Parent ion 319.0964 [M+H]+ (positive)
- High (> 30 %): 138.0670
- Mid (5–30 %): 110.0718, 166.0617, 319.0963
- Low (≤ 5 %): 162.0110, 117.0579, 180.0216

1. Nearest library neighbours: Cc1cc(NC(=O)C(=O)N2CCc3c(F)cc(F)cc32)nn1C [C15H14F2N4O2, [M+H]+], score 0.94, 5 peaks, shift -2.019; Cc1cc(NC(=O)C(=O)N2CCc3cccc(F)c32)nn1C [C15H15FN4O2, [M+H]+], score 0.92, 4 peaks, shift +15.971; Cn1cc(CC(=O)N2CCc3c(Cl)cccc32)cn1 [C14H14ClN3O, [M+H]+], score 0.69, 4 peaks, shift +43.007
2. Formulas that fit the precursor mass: C12H18N2O6S (+1.8 ppm), C15H15ClN4O2 (+2.4 ppm), C21H10N4 (-4.5 ppm); 75 CHNOPSFCl formulas within 10 ppm
3. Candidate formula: C15H15ClN4O2
4. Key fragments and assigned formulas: 166.0617 C7H8N3O2+; 138.0670 C6H8N3O+; 110.0718 C5H8N3+
5. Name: 2-(5-chloro-2,3-dihydro-1H-indol-1-yl)-N-(1,5-dimethyl-1H-pyrazol-3-yl)-2-oxoacetamide
6. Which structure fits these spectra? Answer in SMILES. Cn1nc(NC(=O)C(=O)N2CCc3cc(Cl)ccc32)cc1C
7. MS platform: Bruker timsTOF Pro 2
8. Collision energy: stepped 20/40/60 eV
9. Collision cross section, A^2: 179.0
